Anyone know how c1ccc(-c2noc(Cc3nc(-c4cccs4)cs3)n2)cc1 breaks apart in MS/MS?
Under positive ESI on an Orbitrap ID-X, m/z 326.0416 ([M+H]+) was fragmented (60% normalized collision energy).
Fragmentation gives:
strong (>30%): 139.974
medium (5-30%): 179.993 [C8H6NS2+] 119.060 [C7H7N2+]
weak (<5%): 152.982 136.021 95.049 207.988
